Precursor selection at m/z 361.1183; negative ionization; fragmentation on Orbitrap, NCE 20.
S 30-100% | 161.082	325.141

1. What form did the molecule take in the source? [M+Cl]-
2. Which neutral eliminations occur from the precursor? ClH (hydrogen chloride) to 325.141
3. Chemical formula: C16H18N6O2
4. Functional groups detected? methoxy, urea, pyridine, pyrazole
5. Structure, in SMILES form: COc1ncccc1CNC(=O)Nc1cnc2c(c1)c(C)nn2C
